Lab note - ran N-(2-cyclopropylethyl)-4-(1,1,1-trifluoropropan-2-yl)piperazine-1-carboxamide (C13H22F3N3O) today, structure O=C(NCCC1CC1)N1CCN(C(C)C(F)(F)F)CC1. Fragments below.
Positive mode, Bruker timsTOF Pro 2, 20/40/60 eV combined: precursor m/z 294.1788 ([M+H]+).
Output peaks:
# abundant, > 30 %
294.1793 [C13H23F3N3O+] 209.0901 [C8H12F3N2O+] 183.1109 [C7H14F3N2+] 140.0684 [C5H9F3N+]
# less abundant, 5–30 %
167.0794 [C6H10F3N2+] 120.0621 [C5H8F2N+]
# low abundance, ≤ 5 %
238.1162 [C9H15F3N3O+] 181.0949 [C7H12F3N2+] 152.0687 [C6H9F3N+] 112.0634 [C5H8N2O+] 87.0919 [C4H11N2+] 85.0761 [C4H9N2+] 77.0199 [C3H3F2+] 70.0290 [C3H4NO+]
CCS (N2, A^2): 166.2
